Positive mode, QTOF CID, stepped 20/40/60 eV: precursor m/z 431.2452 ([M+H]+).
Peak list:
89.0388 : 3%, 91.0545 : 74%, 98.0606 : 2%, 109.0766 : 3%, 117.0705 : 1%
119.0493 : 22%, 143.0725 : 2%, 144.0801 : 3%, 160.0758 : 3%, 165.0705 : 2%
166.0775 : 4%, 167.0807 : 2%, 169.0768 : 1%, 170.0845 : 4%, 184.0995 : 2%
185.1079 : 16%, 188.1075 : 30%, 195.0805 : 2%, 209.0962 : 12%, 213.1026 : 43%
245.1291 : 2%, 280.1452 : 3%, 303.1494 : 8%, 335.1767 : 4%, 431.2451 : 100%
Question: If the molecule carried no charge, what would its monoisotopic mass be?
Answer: 430.2369
Question: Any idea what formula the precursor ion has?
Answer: C26H31N4O2+
Question: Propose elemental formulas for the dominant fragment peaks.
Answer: 335.1767 C21H23N2O2+; 303.1494 C20H19N2O+; 213.1026 C13H13N2O+; 188.1075 C12H14NO+; 185.1079 C12H13N2+; 170.0845 C11H10N2+; 119.0493 C8H7O+; 91.0545 C7H7+
Question: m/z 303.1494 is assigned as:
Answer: C20H19N2O+
Question: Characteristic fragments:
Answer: 91.0545 = benzyl/tropylium
Question: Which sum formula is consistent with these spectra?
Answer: C26H30N4O2
Question: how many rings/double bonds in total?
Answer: 14
Question: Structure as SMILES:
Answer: c1c(Cn2nc(C)cc2C)cccc1C(=O)N1CC2OCCN(Cc3ccccc3)C2C1
